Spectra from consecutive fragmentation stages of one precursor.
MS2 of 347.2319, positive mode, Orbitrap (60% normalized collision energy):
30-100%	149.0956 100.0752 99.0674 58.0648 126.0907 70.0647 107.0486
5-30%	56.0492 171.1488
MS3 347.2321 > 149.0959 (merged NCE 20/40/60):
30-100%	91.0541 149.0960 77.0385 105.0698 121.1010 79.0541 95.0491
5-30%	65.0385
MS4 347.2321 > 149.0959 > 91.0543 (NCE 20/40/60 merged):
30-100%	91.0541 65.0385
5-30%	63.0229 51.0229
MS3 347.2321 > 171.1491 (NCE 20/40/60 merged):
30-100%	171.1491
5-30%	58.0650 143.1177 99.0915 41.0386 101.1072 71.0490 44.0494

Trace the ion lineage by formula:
C20H31N2O3+ -(C10H18N2O2)-> C10H13O+ -(C3H6O)-> C7H7+
C20H31N2O3+ -(C11H12O2)-> C9H19N2O+
ADDUCT: [M+H]+
FORMULA: C20H30N2O3
SMILES: C(=O)(COc1ccc(C(C)C)cc1)N1CCCN(C2CCOC2)CC1
